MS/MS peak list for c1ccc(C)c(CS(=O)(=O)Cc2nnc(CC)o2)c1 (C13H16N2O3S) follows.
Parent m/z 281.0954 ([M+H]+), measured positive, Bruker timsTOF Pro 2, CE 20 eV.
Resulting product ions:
+++, 30-100%:
105.0703, 217.1341
++, 5-30%:
187.0875, 201.1031
+, 0-5%:
77.0387, 104.0632, 119.0852, 216.1255
